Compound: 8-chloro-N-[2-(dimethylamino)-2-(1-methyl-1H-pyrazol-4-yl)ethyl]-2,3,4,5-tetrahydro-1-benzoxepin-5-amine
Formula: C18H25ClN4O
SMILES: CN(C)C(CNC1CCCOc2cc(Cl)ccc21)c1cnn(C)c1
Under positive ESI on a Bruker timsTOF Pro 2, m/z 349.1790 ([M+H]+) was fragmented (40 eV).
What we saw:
181.042, 1.000 (C10H10ClO+) / 146.073, 0.451 / 125.016, 0.350 (C7H6Cl+) / 124.088, 0.218 (C6H10N3+) / 145.065, 0.149 (C10H9O+) / 153.047, 0.088 (C9H10Cl+) / 141.010, 0.052 (C7H6ClO+) / 117.071, 0.047 (C9H9+) / 131.050, 0.027 (C9H7O+) / 83.061, 0.022 (C4H7N2+)
